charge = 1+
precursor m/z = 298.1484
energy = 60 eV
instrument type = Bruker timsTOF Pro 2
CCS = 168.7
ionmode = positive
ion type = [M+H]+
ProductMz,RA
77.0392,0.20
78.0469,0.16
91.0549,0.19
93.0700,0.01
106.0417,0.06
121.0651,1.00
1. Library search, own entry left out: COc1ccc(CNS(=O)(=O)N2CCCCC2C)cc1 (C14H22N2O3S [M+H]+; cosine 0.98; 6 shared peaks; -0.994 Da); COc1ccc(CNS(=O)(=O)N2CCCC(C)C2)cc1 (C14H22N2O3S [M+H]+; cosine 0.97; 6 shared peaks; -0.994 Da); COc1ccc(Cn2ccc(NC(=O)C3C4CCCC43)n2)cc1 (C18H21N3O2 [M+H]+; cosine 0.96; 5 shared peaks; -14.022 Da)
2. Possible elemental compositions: C15H21ClFN3 (+1.1 ppm), C12H22ClF2N3O (-2.8 ppm), C15H23NO3S (+4.2 ppm), C9H24N5O2PS (+7.7 ppm); 20 CHNOPSFCl formulas within 10 ppm
3. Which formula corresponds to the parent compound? C15H23NO3S
4. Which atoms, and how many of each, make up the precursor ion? C15H24NO3S+
5. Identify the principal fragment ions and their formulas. 121.0651 C8H9O+; 106.0417 C7H6O+; 91.0549 C7H7+; 78.0469 C6H6+; 77.0392 C6H5+
6. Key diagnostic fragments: 121.0651 = methoxybenzyl; 91.0549 = benzyl/tropylium; 77.0392 = phenyl
7. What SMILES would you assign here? COc1ccc(CNC2CCCCC2S(C)(=O)=O)cc1
8. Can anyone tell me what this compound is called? 2-methanesulfonyl-N-[(4-methoxyphenyl)methyl]cyclohexan-1-amine
